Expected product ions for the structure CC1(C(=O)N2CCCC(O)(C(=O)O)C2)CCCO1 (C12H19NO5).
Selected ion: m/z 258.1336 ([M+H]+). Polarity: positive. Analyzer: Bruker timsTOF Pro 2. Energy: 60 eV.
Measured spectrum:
(65.0397 2%) (C5H5+)
(67.0427 7%) (C4H5N+)
(67.0554 4%) (C5H7+)
(68.0506 3%) (C4H6N+)
(80.0504 4%) (C5H6N+)
(82.0658 23%) (C5H8N+)
(83.0739 7%) (C5H9N+)
(85.0657 100%) (C5H9O+)
(94.0659 3%) (C6H8N+)
(100.0391 2%) (C4H6NO2+)
(100.0765 16%) (C5H10NO+)
(110.0606 12%) (C6H8NO+)
(128.0714 4%) (C6H10NO2+)
CCS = 153.9
